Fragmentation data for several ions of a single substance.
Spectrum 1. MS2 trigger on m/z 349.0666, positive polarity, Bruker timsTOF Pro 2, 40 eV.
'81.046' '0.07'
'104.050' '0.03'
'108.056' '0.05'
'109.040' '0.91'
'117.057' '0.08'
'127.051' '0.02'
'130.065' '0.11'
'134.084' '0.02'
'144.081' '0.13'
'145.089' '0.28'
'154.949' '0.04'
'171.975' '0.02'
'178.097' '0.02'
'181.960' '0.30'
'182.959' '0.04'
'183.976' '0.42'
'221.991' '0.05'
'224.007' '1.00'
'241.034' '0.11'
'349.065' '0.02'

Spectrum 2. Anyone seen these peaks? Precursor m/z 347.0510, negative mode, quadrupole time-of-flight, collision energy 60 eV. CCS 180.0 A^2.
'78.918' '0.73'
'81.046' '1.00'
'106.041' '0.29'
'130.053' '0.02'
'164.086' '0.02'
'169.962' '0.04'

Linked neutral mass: 348.0593 from 349.0666 as [M+H]+, 348.0583 from 347.0510 as [M-H]-
Question: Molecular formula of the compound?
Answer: C15H17BrN4O
Question: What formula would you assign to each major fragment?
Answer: from the [M-H]- precursor, 169.962 C6H5BrN-; 106.041 C5H4N3-; 81.046 C4H5N2-; 78.918 Br-
Question: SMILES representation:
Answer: Cc1nc(C(=O)NC2CCN(c3ccccc3Br)C2)c[nH]1
